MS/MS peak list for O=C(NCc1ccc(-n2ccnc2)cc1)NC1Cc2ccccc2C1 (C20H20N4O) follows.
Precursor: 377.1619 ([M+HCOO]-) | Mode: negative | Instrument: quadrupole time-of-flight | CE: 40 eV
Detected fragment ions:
m/z (Th), Rel. Int.
115.0543, 0.38
132.0816, 0.31
143.0606, 1.00
143.0767, 0.32
144.0812, 0.19
196.0761, 0.38
215.0979, 0.42
